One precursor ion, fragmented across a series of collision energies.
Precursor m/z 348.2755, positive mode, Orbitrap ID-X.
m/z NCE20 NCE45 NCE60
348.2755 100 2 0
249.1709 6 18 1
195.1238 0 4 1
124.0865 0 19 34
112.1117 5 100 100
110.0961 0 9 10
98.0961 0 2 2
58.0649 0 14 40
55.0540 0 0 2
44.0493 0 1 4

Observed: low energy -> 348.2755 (C19H34N5O+) base peak; high energy -> 112.1117 (C7H14N+) base peak.
Which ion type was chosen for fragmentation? [M+H]+. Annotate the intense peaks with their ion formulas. 249.1709 C13H21N4O+; 124.0865 C6H10N3+; 112.1117 C7H14N+; 110.0961 C7H12N+; 58.0649 C3H8N+. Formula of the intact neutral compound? C19H33N5O. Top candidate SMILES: Cc1cc(NC(=O)CN2CCCC(CN3CCCCCC3)C2)n(C)n1.
